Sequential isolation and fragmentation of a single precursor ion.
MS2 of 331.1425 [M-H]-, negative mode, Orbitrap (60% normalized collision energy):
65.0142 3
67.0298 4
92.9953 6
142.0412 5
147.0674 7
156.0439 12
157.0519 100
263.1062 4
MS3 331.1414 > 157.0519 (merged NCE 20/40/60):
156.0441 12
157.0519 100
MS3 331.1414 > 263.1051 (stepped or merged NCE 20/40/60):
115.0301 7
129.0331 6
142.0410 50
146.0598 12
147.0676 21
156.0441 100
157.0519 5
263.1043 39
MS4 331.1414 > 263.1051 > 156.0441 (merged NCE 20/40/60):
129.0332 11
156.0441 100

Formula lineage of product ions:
C17H15N8- -(C9H10N4)-> C8H5N4-
Question: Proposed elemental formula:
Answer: C17H16N8
Question: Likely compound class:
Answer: Benzimidazoles
Question: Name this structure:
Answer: 2-N-(1H-benzimidazol-5-yl)-4-N-(3-cyclopropyl-1H-pyrazol-5-yl)pyrimidine-2,4-diamine
Question: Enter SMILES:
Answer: c1cc(Nc2cc(C3CC3)[nH]n2)nc(Nc2ccc3nc[nH]c3c2)n1
